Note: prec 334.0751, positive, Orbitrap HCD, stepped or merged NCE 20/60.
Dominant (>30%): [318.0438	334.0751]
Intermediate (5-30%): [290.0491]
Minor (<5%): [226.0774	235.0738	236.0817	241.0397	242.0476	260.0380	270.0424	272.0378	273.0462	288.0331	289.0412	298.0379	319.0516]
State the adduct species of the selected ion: [M+H]+. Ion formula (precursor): C16H14ClFN3O2+. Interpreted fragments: 318.0438 C15H10ClFN3O2+, 298.0379 C15H9ClN3O2+, 290.0491 C14H10ClFN3O+. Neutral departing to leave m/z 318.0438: CH4. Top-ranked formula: C16H13ClFN3O2. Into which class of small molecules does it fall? Benzodiazines. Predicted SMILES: COc1cc2ncnc(Nc3ccc(Cl)cc3F)c2cc1OC.
